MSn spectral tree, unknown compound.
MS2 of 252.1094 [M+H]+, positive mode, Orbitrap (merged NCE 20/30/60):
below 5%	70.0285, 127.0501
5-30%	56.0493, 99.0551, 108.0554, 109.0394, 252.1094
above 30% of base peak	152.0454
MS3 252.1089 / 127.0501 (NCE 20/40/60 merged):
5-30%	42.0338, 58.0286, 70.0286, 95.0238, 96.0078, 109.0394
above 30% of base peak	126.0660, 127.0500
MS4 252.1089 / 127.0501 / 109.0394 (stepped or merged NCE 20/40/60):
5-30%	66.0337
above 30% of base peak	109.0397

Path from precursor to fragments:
C10H14N5O3+, minus C5H7N3O gives C5H7N2O2+, minus H2O gives C5H5N2O+
{"formula": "C10H13N5O3", "smiles": "COc1nccc(NC(=O)N2CCNC(=O)C2)n1"}
